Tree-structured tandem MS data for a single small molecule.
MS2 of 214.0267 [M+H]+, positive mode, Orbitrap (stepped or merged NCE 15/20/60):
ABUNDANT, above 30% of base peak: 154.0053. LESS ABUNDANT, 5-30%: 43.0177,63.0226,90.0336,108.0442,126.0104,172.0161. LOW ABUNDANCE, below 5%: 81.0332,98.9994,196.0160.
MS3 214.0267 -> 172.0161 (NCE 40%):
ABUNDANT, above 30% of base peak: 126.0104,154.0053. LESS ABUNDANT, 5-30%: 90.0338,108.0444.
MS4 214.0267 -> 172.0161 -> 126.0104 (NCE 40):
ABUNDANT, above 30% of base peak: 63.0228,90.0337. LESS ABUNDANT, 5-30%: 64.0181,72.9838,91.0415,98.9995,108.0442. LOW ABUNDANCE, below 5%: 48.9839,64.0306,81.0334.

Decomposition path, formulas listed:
C9H9ClNO3+ -(C2H2O)-> C7H7ClNO2+ -(CH2O2)-> C6H5ClN+
Which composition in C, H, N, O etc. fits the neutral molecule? C9H8ClNO3
Title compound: 2-(acetylamino)-3-chlorobenzoic acid
Inferred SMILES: CC(=O)Nc1c(Cl)cccc1C(=O)O
